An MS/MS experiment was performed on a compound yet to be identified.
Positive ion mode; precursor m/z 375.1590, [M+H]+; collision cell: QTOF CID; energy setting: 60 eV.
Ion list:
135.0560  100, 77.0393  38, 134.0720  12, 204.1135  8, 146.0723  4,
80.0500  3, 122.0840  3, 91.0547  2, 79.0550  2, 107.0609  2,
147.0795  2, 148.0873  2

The [M+H]+ assignment implies a neutral mass of 375.1590 - 1.0073 = 374.1517 Da.
Accurate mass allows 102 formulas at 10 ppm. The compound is C19H23ClN4O2 (+2.1 ppm, 10 rings plus double bonds).
Identify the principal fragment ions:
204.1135 C11H14N3O+, loss of C8H10ClNO
135.0560 C7H7N2O+, loss of C12H17ClN2O
134.0720 C7H8N3+, loss of C12H16ClNO2
80.0500 C5H6N+, loss of C14H18ClN3O2
77.0393 C6H5+, loss of C13H19ClN4O2; phenyl
The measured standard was 1-[2-(4-chlorophenoxy)ethyl]-4-(5-cyclopropyl-1H-pyrazole-3-carbonyl)piperazine (C19H23ClN4O2), SMILES O=C(c1cc(C2CC2)[nH]n1)N1CCN(CCOc2ccc(Cl)cc2)CC1.
